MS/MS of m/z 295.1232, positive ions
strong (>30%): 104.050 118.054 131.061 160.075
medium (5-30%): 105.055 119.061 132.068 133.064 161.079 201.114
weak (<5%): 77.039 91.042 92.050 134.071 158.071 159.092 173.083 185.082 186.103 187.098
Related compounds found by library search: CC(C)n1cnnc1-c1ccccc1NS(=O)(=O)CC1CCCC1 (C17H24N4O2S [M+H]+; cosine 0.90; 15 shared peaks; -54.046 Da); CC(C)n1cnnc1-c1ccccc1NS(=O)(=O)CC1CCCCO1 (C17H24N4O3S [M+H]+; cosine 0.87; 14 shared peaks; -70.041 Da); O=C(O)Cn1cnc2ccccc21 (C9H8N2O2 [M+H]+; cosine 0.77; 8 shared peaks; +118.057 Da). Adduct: [M+H]+. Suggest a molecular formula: C13H18N4O2S. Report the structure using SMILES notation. CCS(=O)(=O)Nc1ccccc1-c1nncn1C(C)C. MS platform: Bruker timsTOF Pro 2. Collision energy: 60 eV. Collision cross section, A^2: 162.1.
